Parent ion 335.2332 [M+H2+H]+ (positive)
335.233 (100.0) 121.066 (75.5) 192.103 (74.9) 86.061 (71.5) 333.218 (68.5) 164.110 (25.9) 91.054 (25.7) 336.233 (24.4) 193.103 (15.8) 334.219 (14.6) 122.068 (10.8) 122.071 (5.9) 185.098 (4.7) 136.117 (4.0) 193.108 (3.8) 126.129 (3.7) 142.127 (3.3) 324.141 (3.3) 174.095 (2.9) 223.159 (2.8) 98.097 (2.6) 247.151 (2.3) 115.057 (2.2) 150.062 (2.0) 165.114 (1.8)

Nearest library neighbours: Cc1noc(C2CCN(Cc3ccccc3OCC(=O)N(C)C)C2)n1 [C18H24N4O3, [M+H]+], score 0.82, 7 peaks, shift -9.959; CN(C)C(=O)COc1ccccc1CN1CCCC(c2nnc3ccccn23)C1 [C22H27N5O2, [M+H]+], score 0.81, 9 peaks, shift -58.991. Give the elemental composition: C19H28N2O3. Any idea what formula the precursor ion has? C19H31N2O3+. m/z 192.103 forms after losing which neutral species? C8H17NO. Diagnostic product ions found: 91.054 = benzyl/tropylium. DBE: 7. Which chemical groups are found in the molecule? amide; tertiary amine; benzene ring; morpholine. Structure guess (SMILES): CC1CN(Cc2ccccc2OCC(=O)N(C)C)CC2(CCC2)O1. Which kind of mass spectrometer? Bruker timsTOF Pro 2. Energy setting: stepped 20/40/60 eV. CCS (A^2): 176.9.
